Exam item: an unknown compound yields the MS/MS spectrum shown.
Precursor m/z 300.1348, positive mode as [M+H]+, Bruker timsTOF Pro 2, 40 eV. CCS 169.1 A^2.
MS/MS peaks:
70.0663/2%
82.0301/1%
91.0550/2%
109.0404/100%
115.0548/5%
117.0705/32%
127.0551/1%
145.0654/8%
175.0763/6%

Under [M+H]+, neutral M equals 300.1348 - 1.0073 = 299.1275 Da.
Entry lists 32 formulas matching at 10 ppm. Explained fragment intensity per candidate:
C9H17N9OS -0.5 ppm, 99%
C16H17N3O3 +1.8 ppm, 100%
C10H18N7O2P +5.2 ppm, 100%
C9H14FN9O2 +6.9 ppm, 100%
C14H16F3N3O +10.0 ppm, 100%
Tie-break: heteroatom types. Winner C16H17N3O3 (+1.8 ppm, RDBE 10); runner-up C10H18N7O2P needs more element kinds.
Main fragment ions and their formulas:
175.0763 C11H11O2+, loss of C5H7N3O
145.0654 C10H9O+, loss of C6H9N3O2
117.0705 C9H9+, loss of C7H9N3O3
115.0548 C9H7+, loss of C7H11N3O3
109.0404 C5H5N2O+, loss of C11H13NO2
Result: 4-[2-(1,3-dioxaindan-5-yl)pyrrolidine-1-carbonyl]-5-methyl-1H-pyrazole | C16H17N3O3 | Cc1[nH]ncc1C(=O)N1CCCC1c1ccc2c(c1)OCO2
